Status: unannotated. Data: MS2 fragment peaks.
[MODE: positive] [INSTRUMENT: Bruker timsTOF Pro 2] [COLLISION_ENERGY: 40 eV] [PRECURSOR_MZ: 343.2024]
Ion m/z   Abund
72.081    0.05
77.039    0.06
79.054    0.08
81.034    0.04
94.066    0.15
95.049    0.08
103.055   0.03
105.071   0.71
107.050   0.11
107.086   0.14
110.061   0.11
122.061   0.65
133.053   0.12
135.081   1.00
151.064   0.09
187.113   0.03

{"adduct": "[M+H]+", "neutral_mass": "342.1943", "precursor_ion": "C20H27N2O3+", "fragments": "135.081 C9H11O+, 133.053 C8H7NO+, 122.061 C7H8NO+, 110.061 C6H8NO+, 107.086 C8H11+, 107.050 C7H7O+, 105.071 C8H9+, 94.066 C6H8N+", "diagnostic_ions": "77.039 = phenyl", "formula": "C20H26N2O3", "rdbe": "9", "groups": "amide; tertiary amine; benzene ring; pyrrolidine; furan", "smiles": "Cc1cccc(OCC(=O)NCC(c2ccco2)N2CCCC2)c1C"}
